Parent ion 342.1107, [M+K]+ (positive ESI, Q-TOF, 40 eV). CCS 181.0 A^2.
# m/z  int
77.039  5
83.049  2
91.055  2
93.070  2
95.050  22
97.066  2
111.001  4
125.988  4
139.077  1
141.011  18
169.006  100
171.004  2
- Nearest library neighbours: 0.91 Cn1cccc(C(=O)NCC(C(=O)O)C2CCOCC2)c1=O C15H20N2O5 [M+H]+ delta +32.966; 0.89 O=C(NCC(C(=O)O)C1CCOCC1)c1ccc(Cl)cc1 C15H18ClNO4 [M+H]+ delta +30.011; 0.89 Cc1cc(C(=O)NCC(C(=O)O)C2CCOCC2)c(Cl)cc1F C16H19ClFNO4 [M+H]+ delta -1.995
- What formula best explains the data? C17H21NO4
- Major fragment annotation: 169.006 C9H6KO+, 95.050 C6H7O+, 77.039 C6H5+
- In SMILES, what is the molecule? O1C(=O)c2ccccc2C1CC(=O)N1CCCOC(C)(C)C1
